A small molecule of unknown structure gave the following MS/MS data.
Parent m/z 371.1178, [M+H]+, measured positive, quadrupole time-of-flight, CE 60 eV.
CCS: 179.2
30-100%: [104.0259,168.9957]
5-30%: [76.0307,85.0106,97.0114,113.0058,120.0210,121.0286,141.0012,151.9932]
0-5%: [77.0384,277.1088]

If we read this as [M+H]+, the neutral should be 371.1178 - 1.0073 = 370.1105 Da.
The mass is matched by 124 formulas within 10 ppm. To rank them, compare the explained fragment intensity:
C11H18N10OS2 -0.3 ppm, 100%
C13H21F3N4OS2 -1.0 ppm, 100%
C12H17F3N4O6 +1.4 ppm, 100%
C18H18N4O3S +1.5 ppm, 100%
C15H16F6N2O2 -2.9 ppm, 100%
Equally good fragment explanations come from C18H18N4O3S and C11H18N10OS2. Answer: C18H18N4O3S, with +1.5 ppm error and RDBE 12.
Diagnostic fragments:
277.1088 C16H13N4O+, loss of C2H6O2S
168.9957 C7H5O3S+, loss of C11H14N4
141.0012 C6H5O2S+, loss of C12H14N4O
113.0058 C5H5OS+, loss of C13H14N4O2
97.0114 C5H5S+, loss of C13H14N4O3
77.0384 C6H5+, loss of C12H14N4O3S; phenyl
76.0307 C6H4+, loss of C12H15N4O3S
Our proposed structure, CCS(=O)(=O)c1ccccc1C(=O)Nc1cccc(-c2n[nH]c(C)n2)c1, matches the formula C18H18N4O3S.
